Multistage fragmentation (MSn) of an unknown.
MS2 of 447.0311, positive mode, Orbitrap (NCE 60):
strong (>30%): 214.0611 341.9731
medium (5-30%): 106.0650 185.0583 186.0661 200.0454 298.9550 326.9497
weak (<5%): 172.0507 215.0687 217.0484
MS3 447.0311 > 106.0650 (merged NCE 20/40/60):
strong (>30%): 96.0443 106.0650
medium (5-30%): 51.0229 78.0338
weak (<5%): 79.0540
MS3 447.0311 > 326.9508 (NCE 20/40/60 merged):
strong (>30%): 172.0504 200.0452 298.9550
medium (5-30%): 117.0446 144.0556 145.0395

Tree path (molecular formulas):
C18H16IN4O2+ -(C11H8IN3O2)-> C7H8N+
C18H16IN4O2+ -(C8H10N)-> C10H6IN3O2+
- How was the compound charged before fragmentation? [M+H]+
- Formula: C18H15IN4O2
- What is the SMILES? COc1cc2c(cc1I)ncc1[nH]c(=O)n(C(C)c3ccccn3)c12
- Identify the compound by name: (R)-7-iodo-8-methoxy-1-(1-(pyridin-2-yl)ethyl)-1H-imidazo[4,5-c]quinolin-2(3H)-one
